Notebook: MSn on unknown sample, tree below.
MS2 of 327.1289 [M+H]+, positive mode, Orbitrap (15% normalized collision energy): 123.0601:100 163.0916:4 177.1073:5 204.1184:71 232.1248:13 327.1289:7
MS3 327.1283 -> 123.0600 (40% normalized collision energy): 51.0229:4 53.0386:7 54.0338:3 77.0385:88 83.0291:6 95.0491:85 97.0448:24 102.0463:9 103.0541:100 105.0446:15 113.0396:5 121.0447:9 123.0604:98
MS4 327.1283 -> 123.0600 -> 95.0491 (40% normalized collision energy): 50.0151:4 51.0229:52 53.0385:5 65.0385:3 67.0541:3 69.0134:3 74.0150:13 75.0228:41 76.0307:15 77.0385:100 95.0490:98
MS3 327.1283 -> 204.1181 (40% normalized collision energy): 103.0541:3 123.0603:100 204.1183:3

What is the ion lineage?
C14H20FN4O2S+ -(C6H12N4O2S)-> C8H8F+
1. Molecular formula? C14H19FN4O2S
2. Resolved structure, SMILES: c1c(C(C)(C)NS(C)(=O)=O)nnn1Cc1ccc(F)cc1C
